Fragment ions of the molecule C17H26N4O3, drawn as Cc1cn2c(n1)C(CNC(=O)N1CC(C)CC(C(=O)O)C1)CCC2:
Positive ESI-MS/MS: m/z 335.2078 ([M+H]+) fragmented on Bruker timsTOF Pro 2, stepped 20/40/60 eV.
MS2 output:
BIG PEAKS (30-100%): 192.114 [C10H14N3O+]
MID-SIZE PEAKS (5-30%): 135.092 [C8H11N2+] 136.100 [C8H12N2+] 335.208 [C17H27N4O3+]
SMALL PEAKS (0-5%): 149.108 [C9H13N2+]
